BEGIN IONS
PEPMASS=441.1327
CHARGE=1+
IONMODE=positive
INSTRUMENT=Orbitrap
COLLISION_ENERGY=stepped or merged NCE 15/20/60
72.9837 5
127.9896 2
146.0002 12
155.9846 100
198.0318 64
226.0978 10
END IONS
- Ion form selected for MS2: [M+H]+
- What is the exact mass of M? 440.1251
- Candidate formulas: C22H21ClN4O4 (+0.7 ppm), C13H31ClFN4O3PS2 (+1.5 ppm), C22H29ClO3S2 (+1.7 ppm), C24H12N10 (+1.8 ppm); 141 CHNOPSFCl formulas within 5 ppm
- Provide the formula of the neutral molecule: C22H21ClN4O4
- Main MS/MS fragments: 226.0978 C13H12N3O+
- Which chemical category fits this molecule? Indoles and derivatives / N-alkylindoles
- Molecular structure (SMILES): n1(CCCC(=O)O)ccc2c(-c3noc(-c4cnc(OC(C)C)c(Cl)c4)n3)cccc21
